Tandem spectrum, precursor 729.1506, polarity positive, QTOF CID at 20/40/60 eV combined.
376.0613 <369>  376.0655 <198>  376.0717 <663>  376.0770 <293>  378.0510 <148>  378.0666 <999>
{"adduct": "[2M+Na]+", "formula": "C15H17Cl2N5O", "precursor_ion": "C30H34Cl4N10NaO2+"}
